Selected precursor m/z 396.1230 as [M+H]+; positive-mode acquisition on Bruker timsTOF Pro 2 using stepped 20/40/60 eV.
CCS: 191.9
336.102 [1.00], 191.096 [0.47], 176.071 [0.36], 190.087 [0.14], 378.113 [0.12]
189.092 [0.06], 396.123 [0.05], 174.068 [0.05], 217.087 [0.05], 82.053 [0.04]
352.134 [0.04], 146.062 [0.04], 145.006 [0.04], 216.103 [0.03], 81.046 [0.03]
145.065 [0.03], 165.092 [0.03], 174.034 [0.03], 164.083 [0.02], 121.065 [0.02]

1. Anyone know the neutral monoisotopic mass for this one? 395.1151
2. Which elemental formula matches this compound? C17H21N3O6S
3. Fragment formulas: 378.113 C17H20N3O5S+, 352.134 C16H22N3O4S+, 336.102 C15H18N3O4S+, 217.087 C13H13O3+, 190.087 C11H12NO2+, 189.092 C12H13O2+, 176.071 C10H10NO2+, 82.053 C4H6N2+
4. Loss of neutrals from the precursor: H2O (water) to 378.113, CO2 (carbon dioxide) to 352.134, C2H4O2 (acetic acid) to 336.102
5. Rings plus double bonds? 9
6. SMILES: COc1cc2c(cc1OC)C(CC(=O)O)N(S(=O)(=O)c1ccnn1C)CC2
